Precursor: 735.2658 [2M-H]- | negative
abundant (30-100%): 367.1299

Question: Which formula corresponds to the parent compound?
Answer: C20H20N2O5
Question: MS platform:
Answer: Bruker timsTOF Pro 2
Question: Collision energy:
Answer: 20 eV
Question: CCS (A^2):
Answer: 259.4
